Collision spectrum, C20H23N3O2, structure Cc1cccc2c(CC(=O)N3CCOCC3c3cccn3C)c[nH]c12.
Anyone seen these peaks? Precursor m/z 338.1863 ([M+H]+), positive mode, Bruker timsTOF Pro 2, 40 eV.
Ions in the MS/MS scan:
m/z 86.0607 (10); m/z 96.0813 (2); m/z 124.0767 (10); m/z 144.0814 (100); m/z 172.0764 (2); m/z 215.1190 (22)
Ion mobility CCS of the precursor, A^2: 171.8
